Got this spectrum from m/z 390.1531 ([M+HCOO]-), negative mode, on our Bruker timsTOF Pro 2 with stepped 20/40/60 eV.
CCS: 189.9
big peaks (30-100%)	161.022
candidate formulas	C17H22F3NO3 (-0.8 ppm), C10H22F3N7OS (-2.8 ppm), C9H21F2N7O5 (-6.7 ppm), C17H25F2NO2S (-7.3 ppm); 52 CHNOPSFCl formulas within 10 ppm
formula	C17H22F3NO3
fragments	161.022 C7H4F3O-
rdbe	6
smiles	CCC(CNC(=O)C1CCOCC1)Oc1ccccc1C(F)(F)F
